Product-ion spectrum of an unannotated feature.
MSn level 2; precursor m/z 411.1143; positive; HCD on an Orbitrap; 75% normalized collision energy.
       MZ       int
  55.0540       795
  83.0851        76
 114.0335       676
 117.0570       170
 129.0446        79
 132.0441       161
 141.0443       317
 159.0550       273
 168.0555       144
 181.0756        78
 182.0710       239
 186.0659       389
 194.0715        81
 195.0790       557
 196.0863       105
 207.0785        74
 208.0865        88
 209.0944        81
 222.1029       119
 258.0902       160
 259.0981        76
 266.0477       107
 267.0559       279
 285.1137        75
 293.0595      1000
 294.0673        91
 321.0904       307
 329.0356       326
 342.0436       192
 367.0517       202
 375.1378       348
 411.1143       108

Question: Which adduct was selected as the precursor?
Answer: [M+H]+
Question: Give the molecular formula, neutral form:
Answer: C22H20Cl2N4
Question: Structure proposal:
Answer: Clc1ccc(Nc2nc3ccccc3c3nc(C4CCCCC4)[nH]c23)cc1Cl
